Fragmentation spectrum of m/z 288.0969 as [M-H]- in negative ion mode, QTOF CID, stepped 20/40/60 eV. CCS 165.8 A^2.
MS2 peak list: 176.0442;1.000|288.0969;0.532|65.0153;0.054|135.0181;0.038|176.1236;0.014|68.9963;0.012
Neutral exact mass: 289.1038. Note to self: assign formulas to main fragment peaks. 176.0442 C6H5F3N3-. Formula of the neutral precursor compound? C12H14F3N3O2. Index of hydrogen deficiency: 6. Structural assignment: Cc1nc(NC2CCCC2C(=O)O)cc(C(F)(F)F)n1.
